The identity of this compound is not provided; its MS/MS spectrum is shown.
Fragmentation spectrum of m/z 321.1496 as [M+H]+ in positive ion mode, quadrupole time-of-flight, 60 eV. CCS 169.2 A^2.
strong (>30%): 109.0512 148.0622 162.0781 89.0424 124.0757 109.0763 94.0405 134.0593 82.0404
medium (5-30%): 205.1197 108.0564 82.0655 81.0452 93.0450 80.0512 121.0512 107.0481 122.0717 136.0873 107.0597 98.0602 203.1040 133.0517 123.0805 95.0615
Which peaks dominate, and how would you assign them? 162.0781 C7H8N5+, 148.0622 C6H6N5+, 89.0424 C4H9S+. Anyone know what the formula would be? C14H20N6OS. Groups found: amide, aniline nitrogen, thioether, piperazine. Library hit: 2-(methylsulfanyl)-1-(4-{[1,2,4]triazolo[1,5-a]pyrazin-5-yl}piperazin-1-yl)butan-1-one. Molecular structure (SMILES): CCC(SC)C(=O)N1CCN(c2cncc3ncnn23)CC1.
